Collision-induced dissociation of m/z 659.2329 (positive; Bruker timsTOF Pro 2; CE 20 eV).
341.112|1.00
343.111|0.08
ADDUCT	[2M+Na]+
NEUTRAL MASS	318.1214
FORMULA	C14H20F2N2O2S
